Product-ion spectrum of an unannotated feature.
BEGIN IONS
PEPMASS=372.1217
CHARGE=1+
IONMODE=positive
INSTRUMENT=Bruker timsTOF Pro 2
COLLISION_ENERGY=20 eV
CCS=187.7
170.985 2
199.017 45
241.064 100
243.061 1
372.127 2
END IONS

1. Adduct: [M+H]+
2. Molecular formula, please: C17H22ClNO6
3. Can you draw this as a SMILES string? CCCOc1c(Cl)cc(C(=O)N2CCOCC2C(=O)O)cc1OCC
4. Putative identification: 4-(3-chloro-5-ethoxy-4-propoxybenzoyl)morpholine-3-carboxylic acid
